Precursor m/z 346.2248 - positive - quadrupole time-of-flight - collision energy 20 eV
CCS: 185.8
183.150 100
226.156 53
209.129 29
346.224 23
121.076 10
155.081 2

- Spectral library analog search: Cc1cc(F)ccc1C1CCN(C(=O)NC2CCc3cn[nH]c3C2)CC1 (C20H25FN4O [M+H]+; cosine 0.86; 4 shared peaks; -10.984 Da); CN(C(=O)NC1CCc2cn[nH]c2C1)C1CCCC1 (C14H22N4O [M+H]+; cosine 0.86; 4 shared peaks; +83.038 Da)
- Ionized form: [M+H]+
- Possible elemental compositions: C13H30F3N5S (+0.4 ppm), C18H27N5O2 (+3.0 ppm), C13H27F4N5O (+6.8 ppm), C13H25F2N9 (-7.5 ppm); 17 CHNOPSFCl formulas within 10 ppm
- What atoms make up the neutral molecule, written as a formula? C18H27N5O2
- What's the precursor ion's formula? C18H28N5O2+
- Structure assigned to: N3-(cyclopropylmethyl)-N1-(4,5,6,7-tetrahydro-1H-indazol-7-yl)piperidine-1,3-dicarboxamide
- Structural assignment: O=C(NCC1CC1)C1CCCN(C(=O)NC2CCCc3cn[nH]c32)C1
